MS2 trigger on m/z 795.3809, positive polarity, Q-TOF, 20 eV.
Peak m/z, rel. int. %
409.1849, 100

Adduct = [2M+Na]+
Neutral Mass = 386.1954
Formula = C20H26N4O4
Fragments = 409.1849 C20H26N4NaO4+
Rdbe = 10
